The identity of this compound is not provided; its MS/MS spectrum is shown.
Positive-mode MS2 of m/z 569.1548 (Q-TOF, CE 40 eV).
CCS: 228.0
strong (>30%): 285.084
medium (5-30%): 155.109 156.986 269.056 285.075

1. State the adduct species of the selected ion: [2M+H]+
2. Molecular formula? C13H14ClFN2O2
3. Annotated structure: CC1CN(C(=O)c2ccc(Cl)c(F)c2)CC1C(N)=O
